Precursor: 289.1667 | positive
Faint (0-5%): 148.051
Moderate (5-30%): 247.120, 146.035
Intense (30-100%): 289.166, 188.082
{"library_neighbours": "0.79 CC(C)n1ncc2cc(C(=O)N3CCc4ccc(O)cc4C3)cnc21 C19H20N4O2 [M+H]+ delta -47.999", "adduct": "[M+H]+", "neutral_mass": "288.1586", "formula": "C15H20N4O2", "groups": "amide, pyridine, pyrazole", "smiles": "CC(C)n1ncc2cc(C(=O)NCC3CCOC3)cnc21", "instrument": "Bruker timsTOF Pro 2", "collision_energy": "20 eV", "ccs": "173.9"}
